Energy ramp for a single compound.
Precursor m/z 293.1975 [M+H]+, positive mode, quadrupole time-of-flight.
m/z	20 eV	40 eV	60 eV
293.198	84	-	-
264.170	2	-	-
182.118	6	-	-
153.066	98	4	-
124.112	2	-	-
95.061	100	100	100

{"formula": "C15H24N4O2", "smiles": "Cn1ccnc1COCC(=O)NC1CCC2(CC1)CC2N"}
